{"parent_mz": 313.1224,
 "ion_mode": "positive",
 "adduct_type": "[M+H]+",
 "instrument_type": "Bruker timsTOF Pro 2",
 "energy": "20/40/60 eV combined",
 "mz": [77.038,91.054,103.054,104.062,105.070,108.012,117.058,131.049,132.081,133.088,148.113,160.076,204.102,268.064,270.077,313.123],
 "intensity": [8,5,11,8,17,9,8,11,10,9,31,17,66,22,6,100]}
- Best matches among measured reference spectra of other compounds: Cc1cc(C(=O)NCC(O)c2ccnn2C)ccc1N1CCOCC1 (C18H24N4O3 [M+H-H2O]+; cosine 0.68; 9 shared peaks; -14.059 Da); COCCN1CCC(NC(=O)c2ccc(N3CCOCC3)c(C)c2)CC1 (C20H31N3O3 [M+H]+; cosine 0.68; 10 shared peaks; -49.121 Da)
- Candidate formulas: C14H17F5O2 (+0.8 ppm), C14H20N2O4S (+2.4 ppm), C15H21FN2S2 (+6.7 ppm), C10H13F5N6 (+9.4 ppm); 49 CHNOPSFCl formulas within 10 ppm
- Formula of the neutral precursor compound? C14H20N2O4S
- Which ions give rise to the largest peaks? 268.064 C12H14NO4S+, 204.102 C12H14NO2+, 148.113 C10H14N+
- List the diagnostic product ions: 77.038 = phenyl
- SMILES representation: CC(C(=O)N1CC(O)C1)c1ccc(S(=O)(=O)N(C)C)cc1
- Compound: 4-[1-(3-hydroxyazetidin-1-yl)-1-oxopropan-2-yl]-N,N-dimethylbenzene-1-sulfonamide
